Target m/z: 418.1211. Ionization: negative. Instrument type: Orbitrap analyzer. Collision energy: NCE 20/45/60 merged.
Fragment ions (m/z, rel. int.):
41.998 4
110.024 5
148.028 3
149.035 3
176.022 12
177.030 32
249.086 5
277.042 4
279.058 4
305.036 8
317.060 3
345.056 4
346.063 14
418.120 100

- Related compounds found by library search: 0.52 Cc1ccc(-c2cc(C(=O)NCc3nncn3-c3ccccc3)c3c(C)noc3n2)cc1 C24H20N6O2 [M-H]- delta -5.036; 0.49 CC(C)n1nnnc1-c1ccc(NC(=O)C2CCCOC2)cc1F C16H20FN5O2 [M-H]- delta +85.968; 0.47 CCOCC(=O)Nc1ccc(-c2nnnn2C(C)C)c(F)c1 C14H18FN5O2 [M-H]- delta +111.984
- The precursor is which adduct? [M-H]-
- What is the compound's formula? C20H19F2N3O5
- Assign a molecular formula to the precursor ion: C20H18F2N3O5-
- What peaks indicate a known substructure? 41.998 = cyanate
- How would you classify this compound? Pyridinecarboxylic acids and derivatives
- Which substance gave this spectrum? Dolutegravir
- Give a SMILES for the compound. CC1CCOC2Cn3cc(C(=O)NCc4ccc(F)cc4F)c(=O)c(O)c3C(=O)N12
